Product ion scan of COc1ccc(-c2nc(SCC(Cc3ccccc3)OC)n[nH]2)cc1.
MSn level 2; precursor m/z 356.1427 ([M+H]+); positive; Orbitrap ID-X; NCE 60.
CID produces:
strong (>30%): 91.0539 [C7H7+] 115.0539 [C9H7+] 117.0696 [C9H9+] 134.0598
medium (5-30%): 133.0519 149.0707 208.0539 [C9H10N3OS+]
weak (<5%): 59.9900 87.0008 150.0785 193.0303 [C8H7N3OS+] 220.0540 [C10H10N3OS+]
